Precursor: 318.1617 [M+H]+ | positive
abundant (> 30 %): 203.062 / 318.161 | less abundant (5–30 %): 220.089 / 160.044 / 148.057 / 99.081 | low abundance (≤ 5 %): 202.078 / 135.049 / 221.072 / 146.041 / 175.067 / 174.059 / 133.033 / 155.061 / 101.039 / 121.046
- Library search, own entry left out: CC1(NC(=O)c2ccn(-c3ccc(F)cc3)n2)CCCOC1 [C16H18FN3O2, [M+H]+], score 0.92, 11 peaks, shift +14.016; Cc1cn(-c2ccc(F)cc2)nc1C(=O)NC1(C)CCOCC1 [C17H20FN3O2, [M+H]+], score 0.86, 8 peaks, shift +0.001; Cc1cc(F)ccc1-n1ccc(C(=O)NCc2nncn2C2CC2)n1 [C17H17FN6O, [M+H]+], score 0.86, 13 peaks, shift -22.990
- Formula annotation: C17H20FN3O2
- Give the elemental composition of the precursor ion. C17H21FN3O2+
- RDB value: 9
- Annotated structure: CCC1(NC(=O)c2ccn(-c3ccc(F)cc3C)n2)CCOC1
- Name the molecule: N-(3-ethyloxolan-3-yl)-1-(4-fluoro-2-methylphenyl)-1H-pyrazole-3-carboxamide
- Instrument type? Bruker timsTOF Pro 2
- Collision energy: 20/40/60 eV combined
- CCS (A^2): 175.3
